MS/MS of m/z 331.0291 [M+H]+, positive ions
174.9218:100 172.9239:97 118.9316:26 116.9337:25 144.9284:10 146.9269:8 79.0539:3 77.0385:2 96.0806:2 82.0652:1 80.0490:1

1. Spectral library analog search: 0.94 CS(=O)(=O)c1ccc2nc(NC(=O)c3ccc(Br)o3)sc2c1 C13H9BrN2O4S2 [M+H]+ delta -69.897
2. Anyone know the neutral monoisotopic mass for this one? 330.0215
3. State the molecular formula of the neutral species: C12H15BrN2O4
4. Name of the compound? 2-[1-(4-bromofuran-2-carbonyl)-3-hydroxypiperidin-3-yl]acetamide
5. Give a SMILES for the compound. NC(=O)CC1(O)CCCN(C(=O)c2cc(Br)co2)C1
6. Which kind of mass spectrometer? Bruker timsTOF Pro 2
7. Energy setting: 60 eV
8. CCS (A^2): 162.9
